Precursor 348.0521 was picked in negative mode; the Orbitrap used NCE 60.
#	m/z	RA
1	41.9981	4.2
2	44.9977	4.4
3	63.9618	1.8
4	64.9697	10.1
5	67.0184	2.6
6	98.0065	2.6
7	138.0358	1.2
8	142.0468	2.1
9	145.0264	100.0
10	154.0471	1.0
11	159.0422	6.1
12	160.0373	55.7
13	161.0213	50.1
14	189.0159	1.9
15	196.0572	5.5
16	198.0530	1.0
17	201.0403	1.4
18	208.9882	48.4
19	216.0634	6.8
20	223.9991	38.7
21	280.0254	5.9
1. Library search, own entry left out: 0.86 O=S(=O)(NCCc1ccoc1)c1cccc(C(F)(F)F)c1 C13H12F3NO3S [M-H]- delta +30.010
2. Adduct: [M-H]-
3. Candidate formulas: C14H14F3NO4S (-0.5 ppm), C9H20NO9PS (-0.8 ppm), C19H11NO6 (+2.1 ppm), C17H16FNO2S2 (-3.6 ppm); 51 CHNOPSFCl formulas within 5 ppm
4. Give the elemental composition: C14H14F3NO4S
5. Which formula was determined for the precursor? C14H13F3NO4S-
6. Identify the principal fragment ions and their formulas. 145.0264 C7H4F3-; 64.9697 HO2S-
7. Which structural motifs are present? alcohol; sulfonamide; benzene ring; furan; trifluoromethyl
8. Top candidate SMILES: CC(O)(CNS(=O)(=O)c1ccc(C(F)(F)F)cc1)c1ccco1
